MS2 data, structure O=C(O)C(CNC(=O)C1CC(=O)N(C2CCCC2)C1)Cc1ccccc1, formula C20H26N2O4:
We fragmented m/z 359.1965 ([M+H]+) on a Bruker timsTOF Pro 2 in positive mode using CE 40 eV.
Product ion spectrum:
117.070 100
145.065 83
98.097 57
115.055 16
84.045 13
129.066 12
112.040 11
91.055 8
CCS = 186.1
